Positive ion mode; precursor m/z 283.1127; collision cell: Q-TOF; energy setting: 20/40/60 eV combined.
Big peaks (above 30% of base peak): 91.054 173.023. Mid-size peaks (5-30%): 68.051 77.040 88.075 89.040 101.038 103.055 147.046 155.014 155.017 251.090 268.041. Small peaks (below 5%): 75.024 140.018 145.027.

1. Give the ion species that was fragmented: [M+H]+
2. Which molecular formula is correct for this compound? C13H18N2O3S
3. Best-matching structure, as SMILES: COCCN(CCC#N)S(=O)(=O)c1ccc(C)cc1
